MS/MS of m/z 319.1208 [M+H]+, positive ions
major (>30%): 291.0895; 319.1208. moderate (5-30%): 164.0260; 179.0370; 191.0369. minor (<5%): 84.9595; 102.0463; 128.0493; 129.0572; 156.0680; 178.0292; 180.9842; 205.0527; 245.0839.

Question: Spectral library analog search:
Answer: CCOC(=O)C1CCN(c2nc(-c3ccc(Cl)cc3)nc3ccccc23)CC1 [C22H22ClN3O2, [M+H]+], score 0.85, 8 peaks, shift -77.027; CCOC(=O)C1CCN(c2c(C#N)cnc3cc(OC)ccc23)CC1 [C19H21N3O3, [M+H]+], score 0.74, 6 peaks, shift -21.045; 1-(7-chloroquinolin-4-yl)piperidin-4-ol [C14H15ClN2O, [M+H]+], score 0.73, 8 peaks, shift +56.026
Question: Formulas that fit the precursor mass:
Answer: C17H19ClN2O2 (+0.1 ppm), C11H23FO7S (-4.2 ppm), C9H17F3N4O5 (-5.0 ppm); 28 CHNOPSFCl formulas within 5 ppm
Question: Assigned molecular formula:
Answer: C17H19ClN2O2
Question: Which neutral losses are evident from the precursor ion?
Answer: C2H4 (ethylene) to 291.0895
Question: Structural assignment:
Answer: c1cc(N2CCC(C(=O)OCC)CC2)c2ccc(Cl)cc2n1
Question: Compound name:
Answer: ethyl 1-(7-chloro-4-quinolinyl)-4-piperidinecarboxylate
Question: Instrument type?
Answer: Orbitrap ID-X, MSn scans merged into one pseudo-MS2
Question: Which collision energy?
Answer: merged NCE 20/40/60
